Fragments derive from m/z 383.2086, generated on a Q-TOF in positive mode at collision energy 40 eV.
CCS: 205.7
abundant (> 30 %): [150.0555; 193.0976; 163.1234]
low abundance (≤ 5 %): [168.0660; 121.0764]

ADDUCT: [M+H]+
FORMULA: C21H26N4O3
SMILES: CC(NC(=O)c1coc(C2CCC2)n1)C(=O)Nc1cccc(N2CCCC2)c1
